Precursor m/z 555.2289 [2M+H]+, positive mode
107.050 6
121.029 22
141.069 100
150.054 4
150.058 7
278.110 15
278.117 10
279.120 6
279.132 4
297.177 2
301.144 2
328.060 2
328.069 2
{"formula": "C18H15NO2", "groups": "amide, phenol, benzene ring", "name": "3-hydroxy-N-[(naphthalen-2-yl)methyl]benzamide", "smiles": "O=C(NCc1ccc2ccccc2c1)c1cccc(O)c1", "instrument": "Bruker timsTOF Pro 2", "collision_energy": "40 eV"}
